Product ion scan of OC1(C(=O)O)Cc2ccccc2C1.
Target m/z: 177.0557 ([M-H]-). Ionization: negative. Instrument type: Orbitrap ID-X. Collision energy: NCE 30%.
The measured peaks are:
#Ion m/z	I(rel)	label
115.055	1000	C9H7-
159.045	219	C10H7O2-
131.050	66	C9H7O-
177.055	42	C10H9O3-
105.071	27	C8H9-
